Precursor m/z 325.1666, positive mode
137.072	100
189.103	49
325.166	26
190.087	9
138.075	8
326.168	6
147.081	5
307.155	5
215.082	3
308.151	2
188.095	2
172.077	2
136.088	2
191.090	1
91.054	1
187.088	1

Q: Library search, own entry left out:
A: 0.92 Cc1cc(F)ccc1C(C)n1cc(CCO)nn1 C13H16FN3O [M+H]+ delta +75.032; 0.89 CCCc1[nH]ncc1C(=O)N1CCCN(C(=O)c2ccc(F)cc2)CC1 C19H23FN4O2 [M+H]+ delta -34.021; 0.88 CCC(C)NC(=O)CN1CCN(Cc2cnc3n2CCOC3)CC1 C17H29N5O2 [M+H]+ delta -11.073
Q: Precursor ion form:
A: [M+H]+
Q: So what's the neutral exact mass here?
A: 324.1586
Q: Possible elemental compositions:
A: C15H29FO2S2 (+0.1 ppm), C18H20N4O2 (+2.2 ppm), C14H26ClFN2O3 (-7.0 ppm), C11H25N4O5P (+9.5 ppm); 34 CHNOPSFCl formulas within 10 ppm
Q: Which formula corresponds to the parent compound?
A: C18H20N4O2
Q: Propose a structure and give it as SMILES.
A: COc1cccc(C2(c3noc(-c4cc(C(C)C)[nH]n4)n3)CC2)c1
Q: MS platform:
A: Bruker timsTOF Pro 2
Q: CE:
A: 20 eV
Q: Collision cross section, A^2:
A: 182.9
